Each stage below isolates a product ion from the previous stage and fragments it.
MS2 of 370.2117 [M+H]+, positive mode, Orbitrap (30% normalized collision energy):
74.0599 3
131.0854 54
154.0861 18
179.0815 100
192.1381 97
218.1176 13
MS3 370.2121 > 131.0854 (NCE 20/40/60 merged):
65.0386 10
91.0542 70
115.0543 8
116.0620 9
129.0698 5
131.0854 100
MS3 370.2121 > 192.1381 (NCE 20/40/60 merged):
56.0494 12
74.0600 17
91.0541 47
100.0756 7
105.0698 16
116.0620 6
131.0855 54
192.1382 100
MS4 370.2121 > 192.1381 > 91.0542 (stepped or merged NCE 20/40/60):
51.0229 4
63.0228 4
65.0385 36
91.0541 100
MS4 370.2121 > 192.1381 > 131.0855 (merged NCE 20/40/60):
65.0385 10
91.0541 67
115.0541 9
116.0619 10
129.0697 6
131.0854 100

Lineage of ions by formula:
C21H28N3O3+ -(C11H17N3O3)-> C10H11+
C21H28N3O3+ -(C9H10N2O2)-> C12H18NO+ -(C5H11NO)-> C7H7+
C21H28N3O3+ -(C9H10N2O2)-> C12H18NO+ -(C2H7NO)-> C10H11+
FORMULA: C21H27N3O3
SMILES: N1(C(=O)NCc2noc3c2CCCC3)CCOC(CCc2ccccc2)C1
